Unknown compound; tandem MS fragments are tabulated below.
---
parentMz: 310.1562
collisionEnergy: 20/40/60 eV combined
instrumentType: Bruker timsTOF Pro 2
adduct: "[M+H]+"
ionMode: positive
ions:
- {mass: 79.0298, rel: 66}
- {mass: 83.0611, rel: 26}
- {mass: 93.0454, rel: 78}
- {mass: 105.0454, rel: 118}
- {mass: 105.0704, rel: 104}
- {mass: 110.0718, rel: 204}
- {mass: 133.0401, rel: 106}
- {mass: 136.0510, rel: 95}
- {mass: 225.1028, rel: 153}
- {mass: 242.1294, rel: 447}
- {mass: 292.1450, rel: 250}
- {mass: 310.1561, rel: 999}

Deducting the [M+H]+ adduct from the precursor gives 310.1562 - 1.0073 = 309.1489 Da.
26 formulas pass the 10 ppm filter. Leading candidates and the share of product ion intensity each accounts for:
C18H19N3O2 +3.9 ppm, 100%
C8H17F2N9O2 +5.2 ppm, 81%
C13H20ClN7 +6.6 ppm, 85%
C13H19F4N3O +8.1 ppm, 81%
C11H16FN9O +8.9 ppm, 100%
Rather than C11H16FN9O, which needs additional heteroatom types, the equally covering C18H19N3O2 is selected (+3.9 ppm, RDBE 11).
Here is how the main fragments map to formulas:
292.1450 C18H18N3O+, loss of water (H2O)
242.1294 C14H16N3O+, loss of C4H4O
225.1028 C14H13N2O+, loss of C4H7NO
133.0401 C7H5N2O+, loss of C11H15NO
110.0718 C5H8N3+, loss of C13H12O2
105.0704 C8H9+, loss of C10H11N3O2
105.0454 C6H5N2+, loss of C12H15NO2
Cleaved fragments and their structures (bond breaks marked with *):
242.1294 *Nc1ccc(NC(=O)Cc2ccccc2C)cn1
225.1028 *c1ccc(NC(=O)Cc2ccccc2C)cn1
133.0401 *CC(=O)Nc1ccc(*)nc1
110.0718 *Nc1ccc(N*)nc1
Pretty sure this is N-{5-[2-(2-methylphenyl)acetamido]pyridin-2-yl}cyclopropanecarboxamide, C18H19N3O2, SMILES Cc1ccccc1CC(=O)Nc1ccc(NC(=O)C2CC2)nc1.
